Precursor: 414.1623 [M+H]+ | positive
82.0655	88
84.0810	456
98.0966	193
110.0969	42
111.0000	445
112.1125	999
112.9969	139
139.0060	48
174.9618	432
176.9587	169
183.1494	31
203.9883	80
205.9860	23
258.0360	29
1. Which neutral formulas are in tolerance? C19H25ClF5NO (+1.3 ppm), C19H28ClN3O3S (+2.5 ppm), C19H31Cl2F2NS (+6.8 ppm), C13H27N5O8S (-7.3 ppm), C10H27ClF2N7O4P (+7.6 ppm); 140 CHNOPSFCl formulas within 10 ppm
2. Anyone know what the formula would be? C19H28ClN3O3S
3. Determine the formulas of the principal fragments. 203.9883 C7H7ClNO2S+, 174.9618 C6H4ClO2S+, 112.1125 C7H14N+, 111.0000 C6H4Cl+, 110.0969 C7H12N+, 98.0966 C6H12N+, 84.0810 C5H10N+, 82.0655 C5H8N+
4. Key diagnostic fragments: 84.0810 = tetrahydropyridinium (piperidine type)
5. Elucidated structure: CCN1CCCC1CNC(=O)C1CCN(S(=O)(=O)c2ccc(Cl)cc2)CC1
6. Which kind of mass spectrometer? Bruker timsTOF Pro 2
7. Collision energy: 60 eV
8. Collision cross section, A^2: 191.6
